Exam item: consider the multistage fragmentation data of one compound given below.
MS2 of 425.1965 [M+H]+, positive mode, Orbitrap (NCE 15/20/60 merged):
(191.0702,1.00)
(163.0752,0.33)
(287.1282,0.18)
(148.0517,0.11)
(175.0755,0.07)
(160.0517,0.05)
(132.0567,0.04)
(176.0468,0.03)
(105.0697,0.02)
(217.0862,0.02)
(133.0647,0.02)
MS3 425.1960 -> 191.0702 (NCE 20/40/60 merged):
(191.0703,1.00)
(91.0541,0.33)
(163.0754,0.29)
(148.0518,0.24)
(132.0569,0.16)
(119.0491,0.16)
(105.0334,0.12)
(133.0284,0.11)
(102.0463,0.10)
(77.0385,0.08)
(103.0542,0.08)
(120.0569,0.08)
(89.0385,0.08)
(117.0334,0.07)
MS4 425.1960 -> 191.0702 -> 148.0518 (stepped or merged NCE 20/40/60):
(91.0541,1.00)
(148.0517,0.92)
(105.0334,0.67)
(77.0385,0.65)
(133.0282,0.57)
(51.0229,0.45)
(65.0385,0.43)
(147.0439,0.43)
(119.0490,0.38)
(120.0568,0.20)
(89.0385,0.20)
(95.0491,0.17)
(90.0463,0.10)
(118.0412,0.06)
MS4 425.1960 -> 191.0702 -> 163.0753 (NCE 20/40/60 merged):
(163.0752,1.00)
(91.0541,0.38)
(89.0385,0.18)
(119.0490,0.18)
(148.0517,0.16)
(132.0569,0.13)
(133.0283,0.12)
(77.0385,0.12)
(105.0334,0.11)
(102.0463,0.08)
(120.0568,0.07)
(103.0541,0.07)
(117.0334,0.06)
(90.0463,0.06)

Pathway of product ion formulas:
C25H29O6+ -(C14H18O3)-> C11H11O3+ -(C2H3O)-> C9H8O2+
C25H29O6+ -(C14H18O3)-> C11H11O3+ -(CO)-> C10H11O2+
Top-ranked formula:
C25H28O6
Structure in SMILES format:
COc1ccc(C=CC(=O)C(C)(C)C(=O)C=Cc2ccc(OC)c(OC)c2)cc1OC
Compound:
FLLL31
